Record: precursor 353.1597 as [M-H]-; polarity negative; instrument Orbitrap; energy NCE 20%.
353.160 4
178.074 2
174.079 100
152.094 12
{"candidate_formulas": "C15H18N10O (+1.3 ppm), C14H22F4N4O2 (-2.6 ppm), C13H28FN4O2PS (+4.3 ppm); 28 CHNOPSFCl formulas within 5 ppm", "formula": "C15H18N10O", "smiles": "Cc1nnnn1-c1cccc(NC(=O)NC2CCc3nnnn3CC2)c1"}
